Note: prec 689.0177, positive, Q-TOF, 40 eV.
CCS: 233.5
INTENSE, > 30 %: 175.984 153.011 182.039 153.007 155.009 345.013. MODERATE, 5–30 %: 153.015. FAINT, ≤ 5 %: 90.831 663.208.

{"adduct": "[2M+H]+", "neutral_mass": "344.0056", "formula": "C13H13ClN2O3S2", "fragments": "345.013 C13H14ClN2O3S2+, 175.984 C5H6NO2S2+, 153.011 C8H6ClO+", "smiles": "O=S(N)(=O)c1ccc(CNC(=O)c2cccc(Cl)c2C)s1", "name": "3-chloro-2-methyl-N-[(5-sulfamoylthiophen-2-yl)methyl]benzamide"}
